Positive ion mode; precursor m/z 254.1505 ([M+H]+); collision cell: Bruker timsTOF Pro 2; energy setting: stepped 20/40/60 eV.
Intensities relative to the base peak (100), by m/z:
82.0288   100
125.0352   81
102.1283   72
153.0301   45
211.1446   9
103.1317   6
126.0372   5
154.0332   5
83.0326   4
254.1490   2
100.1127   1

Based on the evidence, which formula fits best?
C12H19N3O3
Give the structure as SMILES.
c1(=O)ccn(CC(=O)N(CCC)CCC)c(=O)[nH]1
Annotated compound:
2-(2,4-dioxo-1,2,3,4-tetrahydropyrimidin-1-yl)-N,N-dipropylacetamide
